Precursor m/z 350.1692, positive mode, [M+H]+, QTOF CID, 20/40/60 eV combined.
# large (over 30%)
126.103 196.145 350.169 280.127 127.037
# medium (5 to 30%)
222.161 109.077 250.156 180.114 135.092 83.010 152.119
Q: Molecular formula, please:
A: C15H22F3N3O3
Q: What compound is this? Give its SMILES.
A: n1c(C2CCCN(C(=O)C(C)OCC(F)(F)F)C2)noc1C(C)C
